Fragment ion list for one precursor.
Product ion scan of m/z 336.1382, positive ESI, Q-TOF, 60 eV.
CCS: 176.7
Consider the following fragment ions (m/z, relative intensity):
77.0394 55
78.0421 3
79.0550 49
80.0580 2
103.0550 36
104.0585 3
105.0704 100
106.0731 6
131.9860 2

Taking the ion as [M+H]+, the neutral mass is 336.1382 - 1.0073 = 335.1309 Da.
Elemental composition C16H21N3O3S (+1.7 ppm, RDBE 8), picked from 59 formulas within 10 ppm.
Formulas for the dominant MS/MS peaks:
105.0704 C8H9+, loss of C8H13N3O3S
103.0550 C8H7+, loss of C8H15N3O3S
79.0550 C6H7+, loss of C10H15N3O3S
77.0394 C6H5+, loss of C10H17N3O3S; phenyl
Cleaved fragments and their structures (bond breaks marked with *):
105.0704 *CCc1ccccc1
103.0550 *CCc1ccccc1
79.0550 *c1ccccc1
77.0394 *c1ccccc1
Verdict: O=S(=O)(CC1CCCC1)c1nnc(O)n1CCc1ccccc1 (formula C16H21N3O3S).
